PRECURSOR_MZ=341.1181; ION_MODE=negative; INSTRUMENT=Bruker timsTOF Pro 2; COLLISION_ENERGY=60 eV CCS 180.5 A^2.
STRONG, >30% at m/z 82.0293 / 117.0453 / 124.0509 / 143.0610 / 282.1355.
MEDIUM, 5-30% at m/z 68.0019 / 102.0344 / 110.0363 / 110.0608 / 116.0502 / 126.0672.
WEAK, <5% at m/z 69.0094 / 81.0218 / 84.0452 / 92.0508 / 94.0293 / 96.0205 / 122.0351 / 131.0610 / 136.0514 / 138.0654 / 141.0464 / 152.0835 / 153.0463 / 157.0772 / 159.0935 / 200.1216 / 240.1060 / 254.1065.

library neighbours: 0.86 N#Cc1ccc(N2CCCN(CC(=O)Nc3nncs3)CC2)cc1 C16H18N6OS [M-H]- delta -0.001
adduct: [M-H]-
neutral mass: 342.1263
candidate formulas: C11H18F4N6S (+1.2 ppm), C10H20ClF5N4O (+2.3 ppm), C16H18N6OS (-2.6 ppm), C12H20F2N2O7 (+4.4 ppm), C19H22N2S2 (+8.6 ppm); 74 CHNOPSFCl formulas within 10 ppm
formula: C16H18N6OS
rdbe: 11
groups: amide, tertiary amine, aniline nitrogen, nitrile, benzene ring
smiles: N#Cc1ccccc1N1CCCN(CC(=O)Nc2nncs2)CC1
name: 2-[4-(2-cyanophenyl)-1,4-diazepan-1-yl]-N-(1,3,4-thiadiazol-2-yl)acetamide
